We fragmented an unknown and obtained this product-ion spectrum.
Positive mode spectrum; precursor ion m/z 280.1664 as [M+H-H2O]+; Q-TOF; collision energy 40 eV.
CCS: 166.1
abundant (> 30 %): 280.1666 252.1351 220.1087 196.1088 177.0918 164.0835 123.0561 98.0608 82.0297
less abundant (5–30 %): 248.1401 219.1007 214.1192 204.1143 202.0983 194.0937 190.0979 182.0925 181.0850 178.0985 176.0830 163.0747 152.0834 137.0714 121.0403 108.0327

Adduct [M+H-H2O]+ -> M = 280.1664 + 17.0033 = 297.1697 Da
Within 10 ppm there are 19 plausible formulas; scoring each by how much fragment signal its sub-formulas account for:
C14H23N3O4 +2.8 ppm, 98%
C9H24ClN7O2 +5.7 ppm, 78%
C8H24N7O3P +6.3 ppm, 91%
Fragment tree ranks C14H23N3O4 first (+2.8 ppm, RDBE 5).
Key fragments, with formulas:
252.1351 C12H18N3O3+, loss of ethylene (C2H4)
220.1087 C11H14N3O2+, loss of C3H8O
196.1088 C9H14N3O2+, loss of C5H8O
164.0835 C8H10N3O+, loss of C6H12O2
98.0608 C5H8NO+, loss of C9H14N2O2
Fragment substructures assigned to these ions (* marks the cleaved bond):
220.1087 *CC(*)NC(=O)NCC1CC(=O)N(C2CC2)C1
196.1088 *NC(=O)NCC1CC(=O)N(C2CC2)C1
Solution: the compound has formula C14H23N3O4 and SMILES COC1COCC1NC(=O)NCC1CC(=O)N(C2CC2)C1.
